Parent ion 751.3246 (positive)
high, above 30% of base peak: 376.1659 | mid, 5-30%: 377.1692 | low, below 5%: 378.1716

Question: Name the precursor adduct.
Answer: [2M+H]+
Question: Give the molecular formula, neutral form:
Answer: C22H21N3O3
Question: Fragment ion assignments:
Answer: 376.1659 C22H22N3O3+
Question: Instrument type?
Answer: Bruker timsTOF Pro 2
Question: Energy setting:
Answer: stepped 20/40/60 eV
Question: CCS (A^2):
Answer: 261.4
